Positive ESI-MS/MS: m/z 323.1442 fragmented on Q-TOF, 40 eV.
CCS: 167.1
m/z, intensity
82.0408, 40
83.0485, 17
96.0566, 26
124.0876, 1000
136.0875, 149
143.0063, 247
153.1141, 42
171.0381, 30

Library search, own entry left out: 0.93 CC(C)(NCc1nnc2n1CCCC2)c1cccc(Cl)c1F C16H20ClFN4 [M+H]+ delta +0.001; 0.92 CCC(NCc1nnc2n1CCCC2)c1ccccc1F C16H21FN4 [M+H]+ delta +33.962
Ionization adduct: [M+H]+
What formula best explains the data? C16H20ClFN4
In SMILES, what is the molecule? CCC(NCc1nnc2n1CCCC2)c1cccc(Cl)c1F
